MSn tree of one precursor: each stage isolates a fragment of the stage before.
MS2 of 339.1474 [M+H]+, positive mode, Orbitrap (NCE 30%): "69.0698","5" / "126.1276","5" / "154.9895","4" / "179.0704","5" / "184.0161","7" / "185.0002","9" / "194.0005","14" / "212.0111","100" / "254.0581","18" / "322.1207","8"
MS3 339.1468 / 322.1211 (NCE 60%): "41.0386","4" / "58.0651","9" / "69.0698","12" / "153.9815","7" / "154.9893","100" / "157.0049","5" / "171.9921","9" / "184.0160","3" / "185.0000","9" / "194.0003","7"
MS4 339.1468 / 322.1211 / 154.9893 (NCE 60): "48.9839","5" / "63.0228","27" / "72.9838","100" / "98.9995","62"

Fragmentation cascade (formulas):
C17H24ClN2O3+, minus H3N gives C17H21ClNO3+, minus C10H17NO gives C7H4ClO2+
1. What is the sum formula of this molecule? C17H23ClN2O3
2. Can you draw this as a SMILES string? c1(OCC(=O)N(C(C)C)C2CCCC2)ccc(Cl)cc1C(N)=O
